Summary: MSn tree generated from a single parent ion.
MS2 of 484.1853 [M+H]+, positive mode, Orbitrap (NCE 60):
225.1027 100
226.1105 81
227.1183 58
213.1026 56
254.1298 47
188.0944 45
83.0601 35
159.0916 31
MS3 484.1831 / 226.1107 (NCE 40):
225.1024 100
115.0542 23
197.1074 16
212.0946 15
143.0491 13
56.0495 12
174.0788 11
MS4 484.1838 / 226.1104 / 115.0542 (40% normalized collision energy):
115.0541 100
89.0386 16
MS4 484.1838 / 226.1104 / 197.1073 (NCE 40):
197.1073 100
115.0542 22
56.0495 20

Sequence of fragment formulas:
C26H25F3N3O3+, minus C12H11F3NO2 gives C14H14N2O+, minus C5H7N2O gives C9H7+
C26H25F3N3O3+, minus C12H11F3NO2 gives C14H14N2O+, minus CHO gives C13H13N2+
Predicted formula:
C26H24F3N3O3
Name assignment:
gamma-Secretase Modulators
Can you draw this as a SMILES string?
C1(c2cc(F)c(F)c(F)c2)COCC2CCC(=Cc3ccc(-n4cnc(C)c4)c(OC)c3)C(=O)N21
